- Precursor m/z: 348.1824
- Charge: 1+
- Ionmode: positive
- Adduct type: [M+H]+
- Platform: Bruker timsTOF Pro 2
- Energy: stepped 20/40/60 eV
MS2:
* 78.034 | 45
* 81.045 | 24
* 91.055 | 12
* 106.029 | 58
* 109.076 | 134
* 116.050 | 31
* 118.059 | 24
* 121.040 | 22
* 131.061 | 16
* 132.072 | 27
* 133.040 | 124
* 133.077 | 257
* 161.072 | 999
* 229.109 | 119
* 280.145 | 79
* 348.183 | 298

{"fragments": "280.145 C17H18N3O+, 229.109 C12H13N4O+, 161.072 C9H9N2O+, 133.077 C8H9N2+, 133.040 C7H5N2O+, 109.076 C6H9N2+, 106.029 C6H4NO+, 78.034 C5H4N+", "formula": "C20H21N5O", "groups": "amide; aniline nitrogen; benzene ring; pyridine; pyrazole", "smiles": "O=C(c1cccnc1NCCCn1cccn1)N1CCc2ccccc21"}
